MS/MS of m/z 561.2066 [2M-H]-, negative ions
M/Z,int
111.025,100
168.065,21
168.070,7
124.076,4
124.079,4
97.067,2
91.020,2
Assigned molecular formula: C14H16FNO4
Assigned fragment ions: 168.065 C8H10NO3-, 124.076 C7H10NO-, 111.025 C6H4FO-
What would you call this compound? 2-{[2-(2-fluorophenoxy)propyl]carbamoyl}cyclopropane-1-carboxylic acid
Propose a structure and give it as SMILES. CC(CNC(=O)C1CC1C(=O)O)Oc1ccccc1F
Which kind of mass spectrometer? Bruker timsTOF Pro 2
Energy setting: 60 eV
CCS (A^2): 230.2
